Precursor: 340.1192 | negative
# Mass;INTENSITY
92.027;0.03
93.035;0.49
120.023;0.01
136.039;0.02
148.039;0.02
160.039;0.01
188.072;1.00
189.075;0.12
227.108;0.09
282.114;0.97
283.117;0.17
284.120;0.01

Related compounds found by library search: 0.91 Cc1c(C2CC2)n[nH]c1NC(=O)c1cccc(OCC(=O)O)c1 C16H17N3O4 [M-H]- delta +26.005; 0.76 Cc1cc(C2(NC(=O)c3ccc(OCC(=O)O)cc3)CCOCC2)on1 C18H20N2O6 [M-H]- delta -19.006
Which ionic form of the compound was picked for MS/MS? [M-H]-
What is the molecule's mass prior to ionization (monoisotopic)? 341.1263
Formulas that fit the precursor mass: C19H19NO5 (+0.5 ppm), C20H23NS2 (-2.1 ppm), C17H16FN5O2 (-6.8 ppm), C15H15N7O3 (+8.3 ppm); 61 CHNOPSFCl formulas within 10 ppm
Elemental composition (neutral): C19H19NO5
What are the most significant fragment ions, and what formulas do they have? 282.114 C17H16NO3-; 188.072 C11H10NO2-; 93.035 C6H5O-
DBE: 11
Which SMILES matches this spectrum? O=C(O)COc1cccc(C(=O)N2CCC(Oc3ccccc3)C2)c1
What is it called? 2-{3-[(3R)-3-phenoxypyrrolidine-1-carbonyl]phenoxy}acetic acid
MS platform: Bruker timsTOF Pro 2
CE: 40 eV
CCS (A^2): 180.0
